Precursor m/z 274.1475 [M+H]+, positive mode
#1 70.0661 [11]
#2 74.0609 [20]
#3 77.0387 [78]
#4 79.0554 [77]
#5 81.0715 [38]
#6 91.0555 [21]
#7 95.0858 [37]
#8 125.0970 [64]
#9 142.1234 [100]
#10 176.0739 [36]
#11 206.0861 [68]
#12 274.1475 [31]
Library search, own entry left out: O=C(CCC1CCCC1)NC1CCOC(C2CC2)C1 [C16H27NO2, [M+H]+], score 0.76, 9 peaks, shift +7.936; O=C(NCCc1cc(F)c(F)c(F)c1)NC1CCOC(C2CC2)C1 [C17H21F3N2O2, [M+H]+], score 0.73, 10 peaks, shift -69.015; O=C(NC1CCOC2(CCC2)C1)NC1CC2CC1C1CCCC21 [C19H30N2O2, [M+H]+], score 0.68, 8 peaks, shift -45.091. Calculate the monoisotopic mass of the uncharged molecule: 273.1399. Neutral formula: C13H23NO3S. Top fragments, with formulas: 142.1234 C8H16NO+; 79.0554 C6H7+; 77.0387 C6H5+. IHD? 3. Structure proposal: O=S(=O)(CC1CCC1)NC1CCOC2(CCC2)C1. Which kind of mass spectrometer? Bruker timsTOF Pro 2. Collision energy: stepped 20/40/60 eV. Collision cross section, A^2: 160.2.
